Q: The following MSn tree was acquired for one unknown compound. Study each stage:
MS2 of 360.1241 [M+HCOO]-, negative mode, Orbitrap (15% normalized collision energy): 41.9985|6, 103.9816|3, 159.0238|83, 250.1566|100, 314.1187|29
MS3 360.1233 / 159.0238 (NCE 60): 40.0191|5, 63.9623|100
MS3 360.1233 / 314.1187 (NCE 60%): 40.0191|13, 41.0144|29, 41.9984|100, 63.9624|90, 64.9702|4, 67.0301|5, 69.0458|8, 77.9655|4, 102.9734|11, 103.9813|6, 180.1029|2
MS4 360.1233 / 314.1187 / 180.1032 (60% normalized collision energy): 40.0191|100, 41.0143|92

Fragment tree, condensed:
C14H22N3O6S-, minus CH2O2 gives C13H20N3O4S-, minus C3H6N2O2S gives C10H14NO2-
Q: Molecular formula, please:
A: C13H21N3O4S
Q: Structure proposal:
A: CC1CCC(O)(c2nc(CS(=O)(=O)NC3CC3)no2)CC1
